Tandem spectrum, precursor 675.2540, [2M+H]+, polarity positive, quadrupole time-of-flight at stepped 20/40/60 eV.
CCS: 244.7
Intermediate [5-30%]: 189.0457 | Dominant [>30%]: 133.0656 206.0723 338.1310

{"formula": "C19H16FN3O2", "groups": "amide, phenol, benzene ring, pyrazole, aryl fluoride", "smiles": "O=C(NC1CCc2ccc(O)cc21)c1c[nH]nc1-c1ccccc1F"}
